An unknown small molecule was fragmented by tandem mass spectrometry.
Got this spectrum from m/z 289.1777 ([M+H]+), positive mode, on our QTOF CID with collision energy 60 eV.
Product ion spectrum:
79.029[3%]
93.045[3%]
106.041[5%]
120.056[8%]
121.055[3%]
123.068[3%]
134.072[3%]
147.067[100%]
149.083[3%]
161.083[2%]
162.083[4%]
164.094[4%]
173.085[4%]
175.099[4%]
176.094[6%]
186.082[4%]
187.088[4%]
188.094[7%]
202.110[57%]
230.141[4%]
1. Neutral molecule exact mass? 288.1699
2. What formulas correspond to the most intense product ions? 202.110 C10H12N5+; 188.094 C9H10N5+; 147.067 C7H7N4+
3. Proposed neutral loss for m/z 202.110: C4H9NO
4. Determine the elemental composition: C14H20N6O
5. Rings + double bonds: 8
6. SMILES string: Cc1nc(N2CCCCC2CC(N)=O)c2cnn(C)c2n1
